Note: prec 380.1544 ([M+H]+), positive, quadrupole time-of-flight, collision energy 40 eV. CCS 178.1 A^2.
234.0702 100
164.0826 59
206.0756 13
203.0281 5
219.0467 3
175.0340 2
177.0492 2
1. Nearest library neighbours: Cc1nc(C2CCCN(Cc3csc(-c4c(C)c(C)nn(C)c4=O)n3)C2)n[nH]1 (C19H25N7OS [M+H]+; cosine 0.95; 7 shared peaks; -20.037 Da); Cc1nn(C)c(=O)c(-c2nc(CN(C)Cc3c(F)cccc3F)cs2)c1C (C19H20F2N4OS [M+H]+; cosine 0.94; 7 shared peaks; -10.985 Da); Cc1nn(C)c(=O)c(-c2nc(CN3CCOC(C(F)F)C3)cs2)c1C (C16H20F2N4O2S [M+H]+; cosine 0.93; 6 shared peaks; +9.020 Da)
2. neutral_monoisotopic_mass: 379.1467
3. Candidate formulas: C21H27Cl2NO (+0.4 ppm), C20H21N5OS (+1.2 ppm), C12H25F3N3O5P (-3.3 ppm), C17H19F2N5O3 (+4.0 ppm); 94 CHNOPSFCl formulas within 10 ppm
4. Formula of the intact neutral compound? C20H21N5OS
5. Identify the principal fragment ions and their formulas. 234.0702 C11H12N3OS+, 206.0756 C10H12N3S+, 203.0281 C10H7N2OS+
6. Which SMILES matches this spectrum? Cc1nn(C)c(=O)c(-c2nc(CN(C)Cc3ccc(C#N)cc3)cs2)c1C
